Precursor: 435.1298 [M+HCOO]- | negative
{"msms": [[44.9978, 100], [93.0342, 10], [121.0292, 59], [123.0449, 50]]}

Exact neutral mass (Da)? 390.1315. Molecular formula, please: C20H22O8. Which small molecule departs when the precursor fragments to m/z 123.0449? C14H16O8. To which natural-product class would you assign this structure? Shikimates and Phenylpropanoids > Phenolic acids (C6-C1). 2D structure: OC1C(COC(=O)c2ccccc2)OC(Oc2ccccc2CO)C(O)C1O. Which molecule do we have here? Populin. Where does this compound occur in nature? Populus tremuloides, Populus tremula, Populus grandidentata and 1 more. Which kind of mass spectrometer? Orbitrap ID-X. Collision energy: 60% (normalized).
